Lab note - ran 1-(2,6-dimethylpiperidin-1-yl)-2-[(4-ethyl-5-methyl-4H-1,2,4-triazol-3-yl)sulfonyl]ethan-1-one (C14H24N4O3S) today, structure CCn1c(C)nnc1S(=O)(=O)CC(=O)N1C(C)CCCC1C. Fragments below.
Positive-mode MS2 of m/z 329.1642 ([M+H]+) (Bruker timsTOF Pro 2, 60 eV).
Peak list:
dominant, above 30% of base peak	83.024, 84.056, 114.129, 146.003, 188.013
intermediate, 5-30%	96.056, 112.088, 140.046
Collision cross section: 174.7
